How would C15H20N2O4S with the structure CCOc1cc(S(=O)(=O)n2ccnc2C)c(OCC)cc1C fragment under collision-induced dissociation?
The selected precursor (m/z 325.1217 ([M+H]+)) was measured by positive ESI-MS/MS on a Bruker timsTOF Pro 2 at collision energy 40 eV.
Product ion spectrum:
# ProductMz,Abundance,Annotation
171.012,40,
151.076,100,C9H11O2+
143.017,28,
139.040,73,
136.053,33,
133.065,25,C9H9O+
123.081,26,C8H11O+
123.044,36,
111.045,18,
105.070,27,C8H9+
95.086,28,
91.054,32,
CCS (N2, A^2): 174.3
